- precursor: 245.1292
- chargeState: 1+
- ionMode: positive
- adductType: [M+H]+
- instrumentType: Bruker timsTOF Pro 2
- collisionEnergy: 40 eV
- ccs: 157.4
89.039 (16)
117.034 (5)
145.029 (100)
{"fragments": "145.029 C9H5O2+; 117.034 C8H5O+; 89.039 C7H5+", "formula": "C14H16N2O2", "smiles": "CC1CNCCN1C(=O)c1coc2ccccc12"}
